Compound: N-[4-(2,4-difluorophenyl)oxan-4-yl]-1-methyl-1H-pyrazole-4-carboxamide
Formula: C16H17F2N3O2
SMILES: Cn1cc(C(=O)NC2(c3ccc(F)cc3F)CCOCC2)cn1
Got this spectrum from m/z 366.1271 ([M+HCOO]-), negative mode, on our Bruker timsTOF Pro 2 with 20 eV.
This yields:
peak 106.041 72 C5H4N3-, peak 193.067 302, peak 300.115 999 C16H15FN3O2-, peak 320.121 184 C16H16F2N3O2-
CCS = 181.3
